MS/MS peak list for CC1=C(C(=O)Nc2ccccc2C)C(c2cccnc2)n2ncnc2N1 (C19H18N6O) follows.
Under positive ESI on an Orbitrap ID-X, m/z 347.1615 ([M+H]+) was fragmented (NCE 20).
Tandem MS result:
347.1608 100
240.0879 11
